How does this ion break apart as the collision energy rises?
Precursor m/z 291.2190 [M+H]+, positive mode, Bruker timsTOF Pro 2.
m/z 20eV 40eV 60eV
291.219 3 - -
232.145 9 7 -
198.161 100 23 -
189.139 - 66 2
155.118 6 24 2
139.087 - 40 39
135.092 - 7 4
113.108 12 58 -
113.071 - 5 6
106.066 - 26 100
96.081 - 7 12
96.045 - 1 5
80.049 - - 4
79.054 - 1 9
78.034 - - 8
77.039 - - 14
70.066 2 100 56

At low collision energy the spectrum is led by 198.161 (C10H20N3O+); at high energy, 106.066 (C7H8N+) takes over.
FRAGMENTS: 198.161 C10H20N3O+, 189.139 C12H17N2+, 155.118 C8H15N2O+, 139.087 C7H11N2O+, 113.108 C6H13N2+, 106.066 C7H8N+, 96.081 C6H10N+, 77.039 C6H5+
FORMULA: C16H26N4O
SMILES: n1ccc(CCN2CCC(NC(=O)NC(C)C)CC2)cc1
NAME: 3-(propan-2-yl)-1-{1-[2-(pyridin-4-yl)ethyl]piperidin-4-yl}urea
